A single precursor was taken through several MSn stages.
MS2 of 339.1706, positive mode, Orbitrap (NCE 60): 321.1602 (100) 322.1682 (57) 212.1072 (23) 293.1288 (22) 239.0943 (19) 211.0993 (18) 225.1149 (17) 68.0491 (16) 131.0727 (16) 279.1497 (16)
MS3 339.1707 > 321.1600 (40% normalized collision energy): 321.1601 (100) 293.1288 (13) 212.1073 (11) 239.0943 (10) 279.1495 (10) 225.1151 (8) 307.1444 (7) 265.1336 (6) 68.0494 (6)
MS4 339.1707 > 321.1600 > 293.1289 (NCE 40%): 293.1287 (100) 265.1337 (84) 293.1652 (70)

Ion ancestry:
C20H23N2O3+ -(H2O)-> C20H21N2O2+ -(C2H4)-> C18H17N2O2+
Question: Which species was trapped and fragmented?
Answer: [M+H]+
Question: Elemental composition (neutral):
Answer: C20H22N2O3
Question: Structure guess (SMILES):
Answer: COc1ccc2c(c1)N1C(=O)CC34C=CC[N+]5([O-])CCC2C(CC3)C145
